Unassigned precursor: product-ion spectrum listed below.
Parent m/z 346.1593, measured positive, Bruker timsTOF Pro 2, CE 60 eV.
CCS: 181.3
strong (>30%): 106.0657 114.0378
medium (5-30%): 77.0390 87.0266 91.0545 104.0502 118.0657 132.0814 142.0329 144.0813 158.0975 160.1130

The [M+H]+ assignment implies a neutral mass of 346.1593 - 1.0073 = 345.1520 Da.
Mass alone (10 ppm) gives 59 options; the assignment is C18H23N3O2S, error +2.7 ppm, RDBE 9.
Explained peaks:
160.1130 C11H14N+, loss of C7H10N2O2S
158.0975 C11H12N+, loss of C7H12N2O2S
142.0329 C6H8NOS+, loss of C12H16N2O
132.0814 C9H10N+, loss of C9H14N2O2S
118.0657 C8H8N+, loss of C10H16N2O2S
114.0378 C5H8NS+, loss of C13H16N2O2
106.0657 C7H8N+, loss of C11H16N2O2S
104.0502 C7H6N+, loss of C11H18N2O2S
77.0390 C6H5+, loss of C12H19N3O2S; phenyl
Annotated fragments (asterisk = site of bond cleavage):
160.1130 *C1CCN(c2ccccc2)CC1
158.0975 *C1CCN(c2ccccc2)CC1
142.0329 *Cn1c(C)c(C)sc1=O
77.0390 *c1ccccc1
Formula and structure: C18H23N3O2S; c1cccc(N2CCC(NC(=O)Cn3c(C)c(C)sc3=O)CC2)c1
